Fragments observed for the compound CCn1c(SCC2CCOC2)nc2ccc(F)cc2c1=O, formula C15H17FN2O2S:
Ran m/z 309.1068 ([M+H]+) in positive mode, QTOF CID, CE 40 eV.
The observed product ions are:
mz	rel. int.
85.065	3
138.035	7
150.036	17
151.997	3
163.030	3
179.992	100
191.062	7
197.019	97
225.050	31
251.065	2
281.077	31
309.108	7
